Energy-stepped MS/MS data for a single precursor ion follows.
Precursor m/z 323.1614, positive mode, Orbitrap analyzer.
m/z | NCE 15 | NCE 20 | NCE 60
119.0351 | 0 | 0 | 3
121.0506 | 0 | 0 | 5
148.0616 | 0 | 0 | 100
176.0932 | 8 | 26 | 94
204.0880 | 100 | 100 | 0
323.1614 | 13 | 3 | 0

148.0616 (C6H6N5+) becomes the base peak at high energy, while 204.0880 (C9H10N5O+) holds that role at low energy.
1. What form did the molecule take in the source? [M+H]+
2. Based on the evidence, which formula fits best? C17H18N6O
3. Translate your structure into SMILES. CCn1cnc2c(NCC(=O)N3CCc4ccccc43)ncnc21
